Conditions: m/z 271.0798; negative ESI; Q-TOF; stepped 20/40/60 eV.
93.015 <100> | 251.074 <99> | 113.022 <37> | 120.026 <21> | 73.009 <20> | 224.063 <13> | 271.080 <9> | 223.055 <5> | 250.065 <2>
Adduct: [M-H]-
Neutral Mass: 272.0874
Candidate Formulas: C14H10F2N4 (-1.0 ppm), C8H18ClFN4OS (-1.1 ppm), C13H14F2O4 (+3.9 ppm), C9H8N10O (-4.3 ppm), C12H12N6S (+9.8 ppm); 36 CHNOPSFCl formulas within 10 ppm
Formula: C14H10F2N4
Groups: benzene ring; pyridine; aryl fluoride
Smiles: c1(F)ccc(CNc2ccc3nccnc3n2)c(F)c1
